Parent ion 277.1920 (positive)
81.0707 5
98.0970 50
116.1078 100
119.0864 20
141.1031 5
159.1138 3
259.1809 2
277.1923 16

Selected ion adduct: [M+H]+
Computed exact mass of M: 276.1838
Which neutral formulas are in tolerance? C15H29ClO2 (-3.2 ppm), C16H24N2O2 (+3.4 ppm), C11H25ClN6 (+6.5 ppm); 9 CHNOPSFCl formulas within 10 ppm
Empirical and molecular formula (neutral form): C16H24N2O2
Give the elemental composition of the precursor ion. C16H25N2O2+
Major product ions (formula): 141.1031 C7H13N2O+, 119.0864 C9H11+, 116.1078 C6H14NO+, 98.0970 C6H12N+, 81.0707 C6H9+
Degrees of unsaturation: 6
SMILES: Cc1ccccc1C(C)NC(=O)NC1CCCCC1O
Putative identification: 3-(2-hydroxycyclohexyl)-1-[1-(2-methylphenyl)ethyl]urea
MS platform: Bruker timsTOF Pro 2
Collision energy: 20 eV
